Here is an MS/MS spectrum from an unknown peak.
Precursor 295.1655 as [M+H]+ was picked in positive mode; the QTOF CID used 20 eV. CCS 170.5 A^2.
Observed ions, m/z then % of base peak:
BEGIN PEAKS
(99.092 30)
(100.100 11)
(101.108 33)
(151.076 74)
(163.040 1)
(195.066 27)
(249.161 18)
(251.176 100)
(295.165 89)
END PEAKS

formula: C15H22N2O4
smiles: COc1cc(OC)cc(C(C(=O)O)N2CCN(C)CC2)c1
